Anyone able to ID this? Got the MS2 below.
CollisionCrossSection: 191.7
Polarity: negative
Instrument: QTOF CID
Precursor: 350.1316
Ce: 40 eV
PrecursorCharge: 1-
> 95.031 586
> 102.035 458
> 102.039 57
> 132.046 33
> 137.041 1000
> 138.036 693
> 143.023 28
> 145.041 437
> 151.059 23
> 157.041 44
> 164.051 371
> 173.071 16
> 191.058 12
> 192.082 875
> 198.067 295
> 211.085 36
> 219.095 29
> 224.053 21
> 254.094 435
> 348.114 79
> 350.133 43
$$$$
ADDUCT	[M-H]-
FORMULA	C20H18FN3O2
NAME	N-[1-(3-cyanobenzoyl)piperidin-4-yl]-4-fluorobenzamide
SMILES	N#Cc1cccc(C(=O)N2CCC(NC(=O)c3ccc(F)cc3)CC2)c1
